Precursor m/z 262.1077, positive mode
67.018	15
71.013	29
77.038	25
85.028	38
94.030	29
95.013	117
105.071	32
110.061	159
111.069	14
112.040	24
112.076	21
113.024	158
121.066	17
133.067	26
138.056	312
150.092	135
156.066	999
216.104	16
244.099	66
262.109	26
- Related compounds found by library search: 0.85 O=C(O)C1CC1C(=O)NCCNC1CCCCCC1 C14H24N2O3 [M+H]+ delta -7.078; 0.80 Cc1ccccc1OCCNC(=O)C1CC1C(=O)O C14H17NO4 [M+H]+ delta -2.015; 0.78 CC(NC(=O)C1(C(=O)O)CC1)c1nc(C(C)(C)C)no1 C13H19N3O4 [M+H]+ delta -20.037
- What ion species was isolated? [M+H]+
- what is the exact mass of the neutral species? 261.1001
- Which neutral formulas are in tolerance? C6H17ClFN5O3 (+0.1 ppm), C14H15NO4 (+1.2 ppm), C12H17F2NOS (+2.0 ppm); 17 CHNOPSFCl formulas within 10 ppm
- what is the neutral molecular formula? C14H15NO4
- Key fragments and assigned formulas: 156.066 C7H10NO3+, 138.056 C7H8NO2+, 110.061 C6H8NO+
- Substructures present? carboxylic acid, amide, benzene ring
- Which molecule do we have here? 2-(2,3,4,5-tetrahydro-1,4-benzoxazepine-4-carbonyl)cyclopropane-1-carboxylic acid
- Translate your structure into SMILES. O=C(O)C1CC1C(=O)N1CCOc2ccccc2C1
- Instrument: Bruker timsTOF Pro 2
- CE: stepped 20/40/60 eV
- Collision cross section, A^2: 157.3
